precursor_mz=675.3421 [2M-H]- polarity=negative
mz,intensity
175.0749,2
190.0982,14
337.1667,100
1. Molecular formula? C19H22N4O2
2. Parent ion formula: C38H43N8O4-
3. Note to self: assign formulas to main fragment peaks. 337.1667 C19H21N4O2-; 190.0982 C10H12N3O-
4. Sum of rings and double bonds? 11
5. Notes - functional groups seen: amide, benzene ring, pyridine, pyrazole
6. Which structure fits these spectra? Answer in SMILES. Cc1nc2c(c(C)c1CC(=O)NC(C)c1ccccc1)c(=O)[nH]n2C
7. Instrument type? Bruker timsTOF Pro 2
8. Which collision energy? 40 eV
9. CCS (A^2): 252.2
